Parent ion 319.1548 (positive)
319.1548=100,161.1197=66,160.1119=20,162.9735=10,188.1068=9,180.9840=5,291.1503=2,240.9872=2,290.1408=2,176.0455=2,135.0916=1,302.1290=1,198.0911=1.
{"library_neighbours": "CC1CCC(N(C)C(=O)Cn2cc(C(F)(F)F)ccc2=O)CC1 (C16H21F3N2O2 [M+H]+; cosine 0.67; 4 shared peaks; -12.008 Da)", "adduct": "[M+H]+", "formula": "C19H18N4O", "groups": "amide; benzene ring", "smiles": "Cc1cc(C)c2c(c1)CCCN2C(=O)c1nnc2ccccc2n1", "instrument": "Orbitrap ID-X", "collision_energy": "NCE 20%"}
